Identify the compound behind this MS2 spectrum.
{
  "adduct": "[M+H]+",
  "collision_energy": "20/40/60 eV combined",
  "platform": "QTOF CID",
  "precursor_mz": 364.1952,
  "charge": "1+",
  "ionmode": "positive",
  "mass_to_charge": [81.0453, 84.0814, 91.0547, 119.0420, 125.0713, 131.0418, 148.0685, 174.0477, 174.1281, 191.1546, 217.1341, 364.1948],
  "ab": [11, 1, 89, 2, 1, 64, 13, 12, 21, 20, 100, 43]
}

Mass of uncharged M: 363.1871
Formula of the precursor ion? C18H24F2N5O+
Q: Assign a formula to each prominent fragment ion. 217.1341 C13H17N2O+; 191.1546 C12H19N2+; 174.1281 C12H16N+; 174.0477 C6H6F2N3O+; 148.0685 C5H8F2N3+; 131.0418 C5H5F2N2+; 91.0547 C7H7+; 81.0453 C4H5N2+
What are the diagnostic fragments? 91.0547 = benzyl/tropylium
What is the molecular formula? C18H23F2N5O
Functional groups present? tertiary amine, urea, benzene ring, piperidine, imidazole
Annotated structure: O=C(NCc1nccn1C(F)F)NC1CCCN(Cc2ccccc2)C1
What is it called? 1-(1-benzylpiperidin-3-yl)-3-{[1-(difluoromethyl)-1H-imidazol-2-yl]methyl}urea
